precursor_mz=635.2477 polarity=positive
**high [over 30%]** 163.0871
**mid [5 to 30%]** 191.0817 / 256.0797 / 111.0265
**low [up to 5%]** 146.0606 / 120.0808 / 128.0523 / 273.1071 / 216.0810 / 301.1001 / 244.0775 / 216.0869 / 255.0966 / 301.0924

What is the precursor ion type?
[2M+H]+
So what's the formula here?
C16H19N3O2S
Fragment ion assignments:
273.1071 C15H17N2OS+, 256.0797 C15H14NOS+, 191.0817 C10H11N2O2+, 163.0871 C9H11N2O+, 146.0606 C9H8NO+, 128.0523 C6H10NS+, 120.0808 C8H10N+, 111.0265 C6H7S+
Give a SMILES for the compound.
CC(Nc1cccc(C(N)=O)c1)C(=O)NCCc1cccs1
Instrument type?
Bruker timsTOF Pro 2
Which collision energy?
60 eV
Collision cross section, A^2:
242.4
